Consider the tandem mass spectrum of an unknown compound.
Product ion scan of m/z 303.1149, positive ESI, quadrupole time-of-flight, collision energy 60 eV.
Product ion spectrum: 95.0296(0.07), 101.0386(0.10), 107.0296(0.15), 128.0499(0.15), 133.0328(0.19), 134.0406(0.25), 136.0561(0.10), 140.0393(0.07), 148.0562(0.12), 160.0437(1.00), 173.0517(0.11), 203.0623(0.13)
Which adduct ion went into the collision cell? [M+H]+
Which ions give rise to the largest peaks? 203.0623 C11H8FN2O+; 173.0517 C10H6FN2+; 160.0437 C9H5FN2+; 95.0296 C6H4F+
Neutral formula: C16H15FN2O3
Enter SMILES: Cc1cc(=O)c(C(=O)OCC2CC2)nn1-c1ccccc1F
Putative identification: cyclopropylmethyl 1-(2-fluorophenyl)-6-methyl-4-oxo-1,4-dihydropyridazine-3-carboxylate
